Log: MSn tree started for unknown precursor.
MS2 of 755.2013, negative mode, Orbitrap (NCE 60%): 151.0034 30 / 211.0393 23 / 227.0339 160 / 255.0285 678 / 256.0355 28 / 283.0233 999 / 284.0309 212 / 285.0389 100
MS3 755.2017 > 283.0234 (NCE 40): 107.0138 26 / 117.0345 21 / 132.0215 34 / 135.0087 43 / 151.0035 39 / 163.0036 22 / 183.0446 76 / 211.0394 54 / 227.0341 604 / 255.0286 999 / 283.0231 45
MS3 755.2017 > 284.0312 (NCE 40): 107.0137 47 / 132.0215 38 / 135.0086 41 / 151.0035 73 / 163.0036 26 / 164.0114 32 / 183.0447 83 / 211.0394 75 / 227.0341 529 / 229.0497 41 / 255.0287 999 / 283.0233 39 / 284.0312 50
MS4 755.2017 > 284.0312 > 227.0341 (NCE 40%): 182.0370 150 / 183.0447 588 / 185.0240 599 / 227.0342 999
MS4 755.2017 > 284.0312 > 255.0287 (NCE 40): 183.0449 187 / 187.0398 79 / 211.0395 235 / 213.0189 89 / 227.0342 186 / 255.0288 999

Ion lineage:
C33H39O20- -(C18H32O14)-> C15H7O6-
C33H39O20- -(C18H31O14)-> C15H8O6- -(CHO)-> C14H7O5-
Adduct	[M-H]-
Formula	C33H40O20
Class	Flavonoid glycosides
Np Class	Shikimates and Phenylpropanoids; Flavonoids; Flavonols
Smiles	CC1OC(OC2C(Oc3c(-c4ccc(O)cc4)oc4cc(OC5OC(CO)C(O)C(O)C5O)cc(O)c4c3=O)OC(CO)C(O)C2O)C(O)C(O)C1O
Name	Kaempferol 3-O-neohesperidoside 7-O-glucoside
